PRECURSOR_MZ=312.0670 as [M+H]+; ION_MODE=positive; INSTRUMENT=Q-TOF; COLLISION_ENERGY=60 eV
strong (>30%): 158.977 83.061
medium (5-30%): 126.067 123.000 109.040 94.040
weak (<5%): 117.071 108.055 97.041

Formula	C14H15Cl2N3O
Fragments	109.040 C5H5N2O+; 94.040 C4H4N3+; 83.061 C4H7N2+
Smiles	Cn1nccc1C(=O)NC(C)(C)c1ccc(Cl)c(Cl)c1
